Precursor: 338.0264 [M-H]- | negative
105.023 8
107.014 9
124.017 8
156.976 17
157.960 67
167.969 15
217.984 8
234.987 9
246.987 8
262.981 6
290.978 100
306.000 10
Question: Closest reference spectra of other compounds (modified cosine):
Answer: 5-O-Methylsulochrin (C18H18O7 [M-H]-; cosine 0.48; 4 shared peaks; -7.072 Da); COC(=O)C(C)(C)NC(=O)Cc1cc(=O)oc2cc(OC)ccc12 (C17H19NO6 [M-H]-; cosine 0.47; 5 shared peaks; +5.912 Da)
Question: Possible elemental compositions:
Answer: C15H14ClNO4S (+1.4 ppm), C8H9Cl2F2N9 (+3.2 ppm), C12H13Cl2F2N3O2 (-4.8 ppm), C14H11FNO6P (+8.5 ppm), C12H13F3NO3PS (+9.1 ppm); 107 CHNOPSFCl formulas within 10 ppm
Question: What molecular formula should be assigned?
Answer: C15H14ClNO4S
Question: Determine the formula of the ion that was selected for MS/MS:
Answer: C15H13ClNO4S-
Question: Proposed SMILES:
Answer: COC(=O)Cc1occc1C(=O)Nc1ccc(SC)c(Cl)c1
Question: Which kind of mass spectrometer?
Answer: Bruker timsTOF Pro 2
Question: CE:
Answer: 40 eV
Question: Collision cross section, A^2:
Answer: 177.8
